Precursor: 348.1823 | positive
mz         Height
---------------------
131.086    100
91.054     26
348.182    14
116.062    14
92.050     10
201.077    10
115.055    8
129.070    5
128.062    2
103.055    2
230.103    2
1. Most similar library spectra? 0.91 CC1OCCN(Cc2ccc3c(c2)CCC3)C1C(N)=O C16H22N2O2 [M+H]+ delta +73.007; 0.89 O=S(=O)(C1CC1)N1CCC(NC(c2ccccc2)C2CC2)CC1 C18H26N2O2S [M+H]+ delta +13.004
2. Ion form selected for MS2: [M+H]+
3. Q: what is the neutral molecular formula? C20H21N5O
4. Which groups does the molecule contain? urea, benzene ring, pyridine, pyrazole
5. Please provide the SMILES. O=C(NCc1ccc(C2CC2)cc1)Nc1cnn(Cc2ccccn2)c1
6. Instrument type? Bruker timsTOF Pro 2
7. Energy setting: stepped 20/40/60 eV
8. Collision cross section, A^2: 191.4
